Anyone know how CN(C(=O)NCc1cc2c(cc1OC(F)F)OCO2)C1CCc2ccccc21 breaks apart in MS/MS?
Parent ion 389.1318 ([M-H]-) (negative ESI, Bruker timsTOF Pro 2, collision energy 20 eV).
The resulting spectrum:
169.031 [2] "C8H6FO3-"
189.103 [19] "C11H13N2O-"
199.087 [5] "C12H11N2O-"
339.135 [100] "C19H19N2O4-"
349.120 [2] "C20H17N2O4-"
389.132 [21] "C20H19F2N2O4-"
CCS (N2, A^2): 190.2
